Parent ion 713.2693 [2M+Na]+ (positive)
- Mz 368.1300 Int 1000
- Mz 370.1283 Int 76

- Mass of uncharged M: 345.1399
- Which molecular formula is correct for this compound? C19H23NO3S
- Which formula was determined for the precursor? C38H46N2NaO6S2+
- What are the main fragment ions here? 368.1300 C19H23NNaO3S+
- Which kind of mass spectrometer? Bruker timsTOF Pro 2
- Collision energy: 20/40/60 eV combined
- CCS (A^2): 259.6
